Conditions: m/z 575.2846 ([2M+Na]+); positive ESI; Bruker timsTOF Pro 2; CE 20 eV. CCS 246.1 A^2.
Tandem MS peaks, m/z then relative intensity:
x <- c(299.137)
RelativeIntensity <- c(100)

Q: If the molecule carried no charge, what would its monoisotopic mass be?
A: 276.1474
Q: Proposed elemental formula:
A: C15H20N2O3
